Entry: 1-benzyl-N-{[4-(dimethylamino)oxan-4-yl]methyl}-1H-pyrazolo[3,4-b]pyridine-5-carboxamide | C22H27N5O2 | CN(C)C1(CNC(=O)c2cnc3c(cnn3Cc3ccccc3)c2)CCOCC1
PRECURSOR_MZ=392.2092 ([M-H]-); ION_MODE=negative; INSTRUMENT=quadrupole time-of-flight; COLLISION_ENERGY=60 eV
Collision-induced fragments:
89.028 <4>; 108.047 <2> C6H6NO-; 116.025 <4> C6H2N3-; 117.034 <100>; 155.061 <7>; 182.069 <2>; 208.089 <21> C13H10N3-
Collision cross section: 208.1
